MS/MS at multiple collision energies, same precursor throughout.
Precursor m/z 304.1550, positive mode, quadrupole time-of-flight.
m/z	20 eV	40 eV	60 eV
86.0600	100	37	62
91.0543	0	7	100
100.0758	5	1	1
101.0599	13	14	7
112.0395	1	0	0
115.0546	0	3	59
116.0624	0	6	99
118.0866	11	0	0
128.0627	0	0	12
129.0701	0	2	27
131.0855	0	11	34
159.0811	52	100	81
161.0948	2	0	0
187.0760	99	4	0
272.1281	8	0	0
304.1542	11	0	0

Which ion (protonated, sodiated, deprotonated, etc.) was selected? [M+H]+. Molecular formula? C17H21NO4. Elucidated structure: COC(=O)CCCNC(=O)Cc1coc2c(C)c(C)ccc12. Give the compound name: methyl 4-[2-(6,7-dimethyl-1-benzofuran-3-yl)acetamido]butanoate.
